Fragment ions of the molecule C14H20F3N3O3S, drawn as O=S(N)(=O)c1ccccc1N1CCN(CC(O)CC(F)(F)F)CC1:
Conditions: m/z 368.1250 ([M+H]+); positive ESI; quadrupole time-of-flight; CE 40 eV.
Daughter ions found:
333.087:520 316.086:573 224.062:815 203.064:800 189.048:412 182.079:695 180.063:462 178.032:713 170.079:799 162.037:834 160.100:887 152.069:580 150.038:876 145.076:553 136.022:999 132.081:552
CCS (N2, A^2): 174.5
